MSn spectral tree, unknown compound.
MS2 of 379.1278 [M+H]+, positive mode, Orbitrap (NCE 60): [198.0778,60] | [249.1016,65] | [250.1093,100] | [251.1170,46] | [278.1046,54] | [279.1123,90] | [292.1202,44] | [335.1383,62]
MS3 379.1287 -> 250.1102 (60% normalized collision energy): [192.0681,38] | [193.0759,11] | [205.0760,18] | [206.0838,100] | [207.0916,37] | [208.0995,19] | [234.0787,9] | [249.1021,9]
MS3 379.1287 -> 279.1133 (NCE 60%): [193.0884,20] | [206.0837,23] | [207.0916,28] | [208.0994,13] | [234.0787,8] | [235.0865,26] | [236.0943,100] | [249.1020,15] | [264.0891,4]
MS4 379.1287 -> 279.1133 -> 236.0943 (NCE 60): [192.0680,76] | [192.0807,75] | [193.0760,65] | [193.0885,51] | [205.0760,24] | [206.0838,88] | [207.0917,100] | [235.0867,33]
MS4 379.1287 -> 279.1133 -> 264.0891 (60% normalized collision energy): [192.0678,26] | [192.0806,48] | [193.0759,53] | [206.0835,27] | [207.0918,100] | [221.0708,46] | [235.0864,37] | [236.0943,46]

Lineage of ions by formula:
C21H19N2O5+ -(C5H5O4)-> C16H14N2O+
C21H19N2O5+ -(C4H4O3)-> C17H15N2O2+ -(C2H3O)-> C15H12N2O+
C21H19N2O5+ -(C4H4O3)-> C17H15N2O2+ -(CH3)-> C16H12N2O2+
Question: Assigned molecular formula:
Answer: C21H18N2O5
Question: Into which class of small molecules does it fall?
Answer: Alkaloids and derivatives / Camptothecins
Question: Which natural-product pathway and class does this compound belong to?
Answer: Alkaloids / Tryptophan alkaloids / Pyrroloquinoline alkaloids
Question: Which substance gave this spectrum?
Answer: 10-Methoxycamptothecin
Question: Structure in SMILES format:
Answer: c1cc(OC)cc2cc3c(nc12)-c1cc2c(c(=O)n1C3)COC(=O)C2(O)CC
Question: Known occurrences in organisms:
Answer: Nicotiana tabacum, Camptotheca acuminata
